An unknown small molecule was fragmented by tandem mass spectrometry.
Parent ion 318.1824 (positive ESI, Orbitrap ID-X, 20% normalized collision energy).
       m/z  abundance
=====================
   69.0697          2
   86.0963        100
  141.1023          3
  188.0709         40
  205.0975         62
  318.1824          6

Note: [M+H]+ assumed; M = 318.1824 - 1.0073 = 317.1751 Da.
Candidates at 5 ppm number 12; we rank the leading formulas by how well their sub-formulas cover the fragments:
C10H23N9OS +1.6 ppm, 100%
C17H23N3O3 +3.7 ppm, 100%
C8H25FN7O3P +3.4 ppm, 98%
C12H26F3N3OS +0.8 ppm, 79%
Rather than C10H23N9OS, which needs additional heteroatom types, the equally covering C17H23N3O3 is selected (+3.7 ppm, RDBE 8).
With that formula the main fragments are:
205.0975 C11H13N2O2+, loss of C6H11NO
188.0709 C11H10NO2+, loss of C6H14N2O
141.1023 C7H13N2O+, loss of C10H11NO2
86.0963 C5H12N+, loss of C12H12N2O3; leucine/isoleucine immonium
Substructure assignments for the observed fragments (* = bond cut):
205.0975 *NC(Cc1c[nH]c2ccccc12)C(=O)O
188.0709 *C(Cc1c[nH]c2ccccc12)C(=O)O
141.1023 *C(*)NC(=O)C(N)C(C)CC
86.0963 *C(N)C(C)CC
Name: isoleucyltryptophan; Formula: C17H23N3O3; SMILES: CCC(C)C(N)C(=O)NC(Cc1c[nH]c2ccccc12)C(=O)O
Note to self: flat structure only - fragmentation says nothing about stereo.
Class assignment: Organic acids and derivatives > Carboxylic acids and derivatives > Amino acids, peptides, and analogues
